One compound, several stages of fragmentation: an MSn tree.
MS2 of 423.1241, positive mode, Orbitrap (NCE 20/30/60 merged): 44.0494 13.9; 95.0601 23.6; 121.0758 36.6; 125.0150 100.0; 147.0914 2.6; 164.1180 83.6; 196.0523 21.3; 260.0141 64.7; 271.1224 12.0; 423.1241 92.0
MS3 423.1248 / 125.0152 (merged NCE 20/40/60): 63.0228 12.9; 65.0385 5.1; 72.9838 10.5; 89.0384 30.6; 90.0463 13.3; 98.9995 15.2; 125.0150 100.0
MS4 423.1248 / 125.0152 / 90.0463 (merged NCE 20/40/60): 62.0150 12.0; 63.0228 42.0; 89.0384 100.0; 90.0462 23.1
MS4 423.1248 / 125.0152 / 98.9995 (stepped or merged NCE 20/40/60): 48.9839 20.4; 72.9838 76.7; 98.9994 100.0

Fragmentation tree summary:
C19H24ClN4O3S+, minus C12H18N4O3S gives C7H6Cl+, minus Cl gives C7H6+
C19H24ClN4O3S+, minus C12H18N4O3S gives C7H6Cl+, minus C2H2 gives C5H4Cl+
Q: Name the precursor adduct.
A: [M+H]+
Q: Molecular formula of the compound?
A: C19H23ClN4O3S
Q: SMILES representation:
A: O=C(Cc1ccccc1Cl)NCCS(=O)(=O)N1CCN(c2ccccn2)CC1
